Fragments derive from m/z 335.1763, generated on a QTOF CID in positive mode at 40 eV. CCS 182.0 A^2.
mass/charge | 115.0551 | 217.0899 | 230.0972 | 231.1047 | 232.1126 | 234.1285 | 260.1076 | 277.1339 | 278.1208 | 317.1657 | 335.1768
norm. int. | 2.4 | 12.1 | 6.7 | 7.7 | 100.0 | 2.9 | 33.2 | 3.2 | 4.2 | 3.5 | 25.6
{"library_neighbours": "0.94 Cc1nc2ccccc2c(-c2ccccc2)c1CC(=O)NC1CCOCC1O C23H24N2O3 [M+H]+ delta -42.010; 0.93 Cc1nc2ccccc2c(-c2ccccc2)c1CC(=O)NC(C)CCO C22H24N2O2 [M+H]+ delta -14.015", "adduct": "[M+H]+", "neutral_mass": "334.1681", "formula": "C21H22N2O2", "smiles": "Cc1nc2ccccc2c(-c2ccccc2)c1CC(=O)NC(C)CO"}
